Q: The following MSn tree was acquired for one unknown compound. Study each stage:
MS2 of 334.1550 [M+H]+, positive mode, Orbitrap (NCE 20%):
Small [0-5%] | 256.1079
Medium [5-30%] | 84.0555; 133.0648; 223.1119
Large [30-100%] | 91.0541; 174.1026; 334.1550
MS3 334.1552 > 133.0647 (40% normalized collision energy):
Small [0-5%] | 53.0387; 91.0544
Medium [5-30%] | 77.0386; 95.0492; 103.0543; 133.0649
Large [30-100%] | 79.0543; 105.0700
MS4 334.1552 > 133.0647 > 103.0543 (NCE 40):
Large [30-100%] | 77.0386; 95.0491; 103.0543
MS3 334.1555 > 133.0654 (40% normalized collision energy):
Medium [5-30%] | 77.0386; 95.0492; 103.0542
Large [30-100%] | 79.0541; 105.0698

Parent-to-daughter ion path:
C20H20N3O2+ -(C11H11N3O)-> C9H9O+ -(CH2O)-> C8H7+
1. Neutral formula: C20H19N3O2
2. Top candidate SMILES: O=C(Nc1cnn(Cc2ccccc2)c1)C1CCOc2ccccc21
